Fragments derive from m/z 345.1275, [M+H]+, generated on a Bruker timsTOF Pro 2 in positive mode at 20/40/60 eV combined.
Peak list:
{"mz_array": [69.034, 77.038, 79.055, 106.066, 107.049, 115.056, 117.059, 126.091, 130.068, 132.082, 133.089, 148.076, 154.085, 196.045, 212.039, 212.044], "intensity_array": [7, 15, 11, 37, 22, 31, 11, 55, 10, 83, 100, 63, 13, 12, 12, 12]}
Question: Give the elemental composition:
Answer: C18H20N2O3S
Question: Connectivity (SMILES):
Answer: CC(=O)Nc1cc(S(=O)(=O)NC2CC2c2ccccc2)ccc1C
